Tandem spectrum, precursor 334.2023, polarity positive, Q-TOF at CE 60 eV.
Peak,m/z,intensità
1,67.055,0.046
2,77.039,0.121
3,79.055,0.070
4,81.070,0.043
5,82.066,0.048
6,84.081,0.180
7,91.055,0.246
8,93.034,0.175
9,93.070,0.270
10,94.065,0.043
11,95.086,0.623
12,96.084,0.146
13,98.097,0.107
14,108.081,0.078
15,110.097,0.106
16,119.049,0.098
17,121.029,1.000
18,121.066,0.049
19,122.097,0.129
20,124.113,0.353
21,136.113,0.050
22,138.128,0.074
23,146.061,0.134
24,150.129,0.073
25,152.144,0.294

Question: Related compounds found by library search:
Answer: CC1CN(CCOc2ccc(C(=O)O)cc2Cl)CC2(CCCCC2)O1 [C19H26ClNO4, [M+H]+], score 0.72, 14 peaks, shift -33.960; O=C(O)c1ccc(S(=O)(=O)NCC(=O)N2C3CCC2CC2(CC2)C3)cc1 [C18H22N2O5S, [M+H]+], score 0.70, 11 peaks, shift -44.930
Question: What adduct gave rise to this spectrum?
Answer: [M+H]+
Question: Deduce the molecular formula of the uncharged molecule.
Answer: C19H27NO4
Question: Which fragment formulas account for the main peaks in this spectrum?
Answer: 152.144 C10H18N+, 124.113 C8H14N+, 121.029 C7H5O2+, 95.086 C7H11+, 93.070 C7H9+, 93.034 C6H5O+, 91.055 C7H7+, 84.081 C5H10N+
Question: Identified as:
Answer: 2-(2-{2-methyl-1-oxa-4-azaspiro[5.5]undecan-4-yl}ethoxy)benzoic acid
Question: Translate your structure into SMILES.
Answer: CC1CN(CCOc2ccccc2C(=O)O)CC2(CCCCC2)O1
